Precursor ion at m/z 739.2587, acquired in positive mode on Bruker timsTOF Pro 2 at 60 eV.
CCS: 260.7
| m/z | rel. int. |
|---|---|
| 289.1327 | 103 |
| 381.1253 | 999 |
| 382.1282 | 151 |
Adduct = [2M+Na]+
Formula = C19H22N2O3S
